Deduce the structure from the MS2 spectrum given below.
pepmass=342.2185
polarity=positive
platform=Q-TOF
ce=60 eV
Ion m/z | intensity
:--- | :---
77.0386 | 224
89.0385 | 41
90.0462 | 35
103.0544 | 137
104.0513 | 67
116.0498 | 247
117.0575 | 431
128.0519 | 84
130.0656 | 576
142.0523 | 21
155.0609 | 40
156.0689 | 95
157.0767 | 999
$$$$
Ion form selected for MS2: [M+H]+
Anyone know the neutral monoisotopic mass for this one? 341.2103
Precursor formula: C20H28N3O2+
Assigned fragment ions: 157.0767 C10H9N2+; 117.0575 C8H7N+; 77.0386 C6H5+
Which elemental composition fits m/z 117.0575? C8H7N+
Which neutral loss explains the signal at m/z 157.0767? C10H19NO2
Which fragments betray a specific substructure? 77.0386 = phenyl
What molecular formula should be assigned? C20H27N3O2
What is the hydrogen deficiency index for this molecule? 9
What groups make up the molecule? tertiary amine; benzene ring; pyrazole
Give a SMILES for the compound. c1ccc(-n2ccc(CN(CC3CCCO3)CC3CCCO3)n2)cc1
